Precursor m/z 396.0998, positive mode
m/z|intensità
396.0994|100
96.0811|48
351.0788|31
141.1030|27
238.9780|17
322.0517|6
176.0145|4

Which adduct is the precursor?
[M+H]+
Possible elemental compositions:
C17H19Cl2N5O2 (+2.4 ppm), C28H13NO2 (-5.3 ppm), C11H22FNO11S (+7.0 ppm), C13H19F2N5O3S2 (+7.1 ppm), C18H22NO5PS (-7.9 ppm); 177 CHNOPSFCl formulas within 10 ppm
MolecularFormula:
C17H19Cl2N5O2
The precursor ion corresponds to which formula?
C17H20Cl2N5O2+
Canonical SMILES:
NC(=O)CN1CCCC(NC(=O)c2ccn(-c3ccc(Cl)cc3Cl)n2)C1
MS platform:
Bruker timsTOF Pro 2
Which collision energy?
20/40/60 eV combined
Collision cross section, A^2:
200.1
